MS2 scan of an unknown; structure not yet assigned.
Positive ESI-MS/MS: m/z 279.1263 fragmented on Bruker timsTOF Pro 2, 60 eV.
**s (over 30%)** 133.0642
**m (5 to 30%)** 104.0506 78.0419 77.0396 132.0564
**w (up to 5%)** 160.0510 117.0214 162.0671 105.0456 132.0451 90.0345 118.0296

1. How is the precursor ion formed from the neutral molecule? [M+H]+
2. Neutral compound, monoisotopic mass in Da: 278.1179
3. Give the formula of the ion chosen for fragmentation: C13H16FN4O2+
4. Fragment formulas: 160.0510 C8H6N3O+, 104.0506 C4H7FNO+
5. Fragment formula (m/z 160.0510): C8H6N3O+
6. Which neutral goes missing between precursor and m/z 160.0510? C5H10FNO
7. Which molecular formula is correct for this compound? C13H15FN4O2
8. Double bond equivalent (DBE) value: 8
9. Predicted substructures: amide, alcohol, benzene ring, pyrrolidine
10. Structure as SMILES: OCC1CC(F)CN1C(=O)c1ccc2nnn(C)c2c1
